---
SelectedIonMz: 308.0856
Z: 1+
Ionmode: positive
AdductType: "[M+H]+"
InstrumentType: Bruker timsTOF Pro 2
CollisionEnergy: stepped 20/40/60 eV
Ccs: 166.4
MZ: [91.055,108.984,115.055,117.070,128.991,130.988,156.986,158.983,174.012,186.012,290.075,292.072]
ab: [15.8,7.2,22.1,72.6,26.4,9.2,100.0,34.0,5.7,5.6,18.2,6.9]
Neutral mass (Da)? 307.0775
Formula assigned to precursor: C16H16ClFNO2+
Substructure-indicative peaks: 91.055 = benzyl/tropylium
Proposed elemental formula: C16H15ClFNO2
Total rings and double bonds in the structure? 9
Key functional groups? amide, alcohol, benzene ring, aryl fluoride, aryl chloride
Structural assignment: O=C(NCC(O)Cc1ccccc1)c1c(F)cccc1Cl
Assigned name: 2-chloro-6-fluoro-N-(2-hydroxy-3-phenylpropyl)benzamide
